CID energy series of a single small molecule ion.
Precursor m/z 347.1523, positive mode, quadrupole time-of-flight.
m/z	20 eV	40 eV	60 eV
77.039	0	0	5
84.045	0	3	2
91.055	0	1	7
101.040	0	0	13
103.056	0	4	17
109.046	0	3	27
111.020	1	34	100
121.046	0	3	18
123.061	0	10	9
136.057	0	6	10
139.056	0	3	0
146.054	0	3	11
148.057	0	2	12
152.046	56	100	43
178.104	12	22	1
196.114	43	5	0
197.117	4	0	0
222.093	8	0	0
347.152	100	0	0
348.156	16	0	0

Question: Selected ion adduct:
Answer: [M+H]+
Question: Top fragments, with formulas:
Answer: 196.114 C11H15FNO+, 178.104 C11H13FN+, 148.057 C9H7FN+, 123.061 C8H8F+, 121.046 C8H6F+, 109.046 C7H6F+
Question: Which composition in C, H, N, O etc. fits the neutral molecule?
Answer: C17H19FN4O3
Question: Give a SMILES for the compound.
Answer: COc1cc(NC(=O)N2CC(C)OC(c3ccc(F)cc3)C2)ncn1
